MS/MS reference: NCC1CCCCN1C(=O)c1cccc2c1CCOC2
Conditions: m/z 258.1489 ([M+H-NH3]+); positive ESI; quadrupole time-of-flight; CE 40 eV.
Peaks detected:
(161.0605, 100) = C10H9O2+;
(228.1391, 70) = C15H18NO+;
(103.0550, 67) = C8H7+;
(258.1495, 64) = C16H20NO2+;
(105.0710, 25) = C8H9+;
(133.0657, 23) = C9H9O+;
(131.0499, 15) = C9H7O+;
(117.0701, 8) = C9H9+;
(77.0397, 7) = C6H5+
CCS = 169.2
